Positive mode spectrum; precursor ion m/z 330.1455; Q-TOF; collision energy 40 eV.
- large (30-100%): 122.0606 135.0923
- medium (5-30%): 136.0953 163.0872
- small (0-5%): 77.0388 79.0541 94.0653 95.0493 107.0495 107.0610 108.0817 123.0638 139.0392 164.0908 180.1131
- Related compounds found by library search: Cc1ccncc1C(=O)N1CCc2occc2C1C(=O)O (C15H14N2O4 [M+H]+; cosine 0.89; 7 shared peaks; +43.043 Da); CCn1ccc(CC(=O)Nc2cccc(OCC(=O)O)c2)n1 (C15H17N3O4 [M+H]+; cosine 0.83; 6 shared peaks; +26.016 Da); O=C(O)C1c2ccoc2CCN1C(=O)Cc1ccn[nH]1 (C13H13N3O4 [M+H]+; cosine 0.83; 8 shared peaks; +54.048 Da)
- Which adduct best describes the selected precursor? [M+H]+
- Candidate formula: C17H19N3O4
- Substructure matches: carboxylic acid, amide, furan, pyrazole
- What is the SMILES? O=C(O)C1c2ccoc2CCN1C(=O)Cc1n[nH]c2c1CCCC2
